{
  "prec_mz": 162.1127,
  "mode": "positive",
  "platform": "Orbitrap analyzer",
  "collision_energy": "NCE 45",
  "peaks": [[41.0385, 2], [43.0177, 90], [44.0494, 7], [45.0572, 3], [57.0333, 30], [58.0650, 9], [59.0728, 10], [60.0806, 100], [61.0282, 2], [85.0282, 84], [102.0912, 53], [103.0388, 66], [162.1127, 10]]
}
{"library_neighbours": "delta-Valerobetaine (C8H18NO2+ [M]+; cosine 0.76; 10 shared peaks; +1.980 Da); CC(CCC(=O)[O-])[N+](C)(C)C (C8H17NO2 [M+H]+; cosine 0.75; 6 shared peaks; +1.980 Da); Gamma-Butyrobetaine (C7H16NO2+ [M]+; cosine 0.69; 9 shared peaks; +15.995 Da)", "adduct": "[M]+", "formula": "C7H16NO3+", "precursor_ion": "C7H16NO3+", "fragments": "103.0388 C4H7O3+; 102.0912 C5H12NO+; 85.0282 C4H5O2+; 60.0806 C3H10N+; 43.0177 C2H3O+", "np_class": "Fatty acids; Fatty esters; Fatty acyl carnitines", "groups": "carboxylic acid; alcohol; quaternary ammonium", "smiles": "C[N+](C)(C)CC(O)CC(=O)O", "name": "L-carnitine", "reported_from": "Homo sapiens, Caenorhabditis elegans"}
